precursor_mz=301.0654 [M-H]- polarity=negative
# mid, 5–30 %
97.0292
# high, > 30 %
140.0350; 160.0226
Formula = C15H14N2O3S
Smiles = O=C(NC1CC(C(=O)O)C1)c1cnc(-c2ccccc2)s1
Instrument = Bruker timsTOF Pro 2
Collision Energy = 40 eV
Ccs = 175.9
